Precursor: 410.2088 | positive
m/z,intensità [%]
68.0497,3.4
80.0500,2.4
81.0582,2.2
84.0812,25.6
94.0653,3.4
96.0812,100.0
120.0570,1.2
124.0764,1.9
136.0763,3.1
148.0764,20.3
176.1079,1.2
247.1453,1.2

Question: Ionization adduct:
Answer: [M+H]+
Question: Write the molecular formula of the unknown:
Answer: C23H27N3O4
Question: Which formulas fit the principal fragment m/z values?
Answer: 148.0764 C9H10NO+; 96.0812 C6H10N+; 94.0653 C6H8N+; 84.0812 C5H10N+; 68.0497 C4H6N+
Question: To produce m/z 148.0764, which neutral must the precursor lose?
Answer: C14H18N2O3
Question: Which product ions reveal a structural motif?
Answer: 84.0812 = tetrahydropyridinium (piperidine type)
Question: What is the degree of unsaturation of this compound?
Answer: 12
Question: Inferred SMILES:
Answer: COc1ccccc1NC(=O)CN1CCCCC1C(=O)Nc1ccc2c(c1)CCO2
Question: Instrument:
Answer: Bruker timsTOF Pro 2
Question: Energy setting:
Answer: 60 eV
Question: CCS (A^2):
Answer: 204.5
